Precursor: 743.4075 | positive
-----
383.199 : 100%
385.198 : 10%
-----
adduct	[2M+Na]+
formula	C17H32N2O4S
instrument	Bruker timsTOF Pro 2
collision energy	40 eV
ccs	267.4
